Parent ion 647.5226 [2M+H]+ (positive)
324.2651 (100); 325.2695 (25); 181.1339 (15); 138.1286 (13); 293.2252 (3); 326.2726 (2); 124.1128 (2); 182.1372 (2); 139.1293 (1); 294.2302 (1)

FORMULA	C18H33N3O2
FRAGMENTS	324.2651 C18H34N3O2+, 181.1339 C10H17N2O+, 138.1286 C9H16N+
SMILES	COC1(C)CC(NC(=O)NC2CC3CCCC(C2)N3C)C1(C)C
INSTRUMENT	Bruker timsTOF Pro 2
COLLISION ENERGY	60 eV
CCS	273.0
